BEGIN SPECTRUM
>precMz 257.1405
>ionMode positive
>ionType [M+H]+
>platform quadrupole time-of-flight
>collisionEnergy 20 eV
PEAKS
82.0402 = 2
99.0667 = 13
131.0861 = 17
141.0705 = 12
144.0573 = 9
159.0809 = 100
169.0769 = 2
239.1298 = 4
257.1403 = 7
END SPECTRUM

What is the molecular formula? C14H16N4O. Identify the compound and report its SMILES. Cc1ccccc1C1CC1C(=O)NCc1nnc[nH]1.
